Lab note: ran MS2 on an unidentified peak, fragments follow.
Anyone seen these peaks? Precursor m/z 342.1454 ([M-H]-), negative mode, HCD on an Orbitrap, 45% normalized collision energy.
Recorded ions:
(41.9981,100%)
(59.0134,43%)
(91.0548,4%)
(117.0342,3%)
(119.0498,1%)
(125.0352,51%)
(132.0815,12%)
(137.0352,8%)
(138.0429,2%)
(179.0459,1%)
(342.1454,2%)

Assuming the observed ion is [M-H]-, M is 342.1454 + 1.0073 = 343.1527 Da.
Even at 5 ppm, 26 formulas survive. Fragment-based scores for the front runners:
C13H22ClN7O2 +0.9 ppm, 100%
C12H22N7O3P +1.5 ppm, 100%
C18H21N3O4 -1.5 ppm, 100%
C11H18FN9O3 +3.0 ppm, 100%
Result: C18H21N3O4 (-1.5 ppm, RDBE 10). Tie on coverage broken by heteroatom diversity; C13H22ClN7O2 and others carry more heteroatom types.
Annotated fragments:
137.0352 C6H5N2O2-, loss of C12H15NO2
132.0815 C9H10N-, loss of C9H10N2O4
125.0352 C5H5N2O2-, loss of C13H15NO2
91.0548 C7H7-, loss of C11H13N3O4
41.9981 CNO-, loss of C17H20N2O3; cyanate
Record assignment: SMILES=Cc1[nH]c(=O)[nH]c(=O)c1CCC(=O)N1CCOCC1c1ccccc1; formula=C18H21N3O4
